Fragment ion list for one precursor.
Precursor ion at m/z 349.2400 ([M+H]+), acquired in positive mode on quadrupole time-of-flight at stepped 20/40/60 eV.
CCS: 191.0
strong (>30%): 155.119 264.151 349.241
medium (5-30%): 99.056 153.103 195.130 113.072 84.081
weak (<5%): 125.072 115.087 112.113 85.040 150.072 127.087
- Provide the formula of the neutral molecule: C19H29FN4O
- Connectivity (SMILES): CCN(CCNC(=O)N1CCC(Nc2ccccc2F)CC1)C1CC1
